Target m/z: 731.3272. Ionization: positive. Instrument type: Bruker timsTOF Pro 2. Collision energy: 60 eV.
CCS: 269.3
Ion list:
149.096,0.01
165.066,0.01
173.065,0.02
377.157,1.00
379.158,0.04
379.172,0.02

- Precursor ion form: [2M+Na]+
- How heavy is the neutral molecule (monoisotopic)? 354.1692
- MolecularFormula: C19H22N4O3
- Which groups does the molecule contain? amide, methoxy, benzene ring, pyrrolidine, furan
- Please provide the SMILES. c12ccccc1oc(C(=O)N1CC(OC)C(c3cn(C)nn3)C1)c2CC
